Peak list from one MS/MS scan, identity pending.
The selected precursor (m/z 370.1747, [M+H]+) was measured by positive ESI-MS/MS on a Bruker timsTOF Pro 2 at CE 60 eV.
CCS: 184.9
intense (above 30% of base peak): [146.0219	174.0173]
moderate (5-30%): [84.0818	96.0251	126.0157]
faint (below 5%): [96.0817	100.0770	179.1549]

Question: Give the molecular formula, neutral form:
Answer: C18H22F3N3O2
Question: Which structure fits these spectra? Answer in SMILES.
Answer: O=C1CCCCN1CC1CCN(C(=O)c2ccc(C(F)(F)F)nc2)CC1
Question: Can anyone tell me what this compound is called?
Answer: 1-({1-[6-(trifluoromethyl)pyridine-3-carbonyl]piperidin-4-yl}methyl)piperidin-2-one
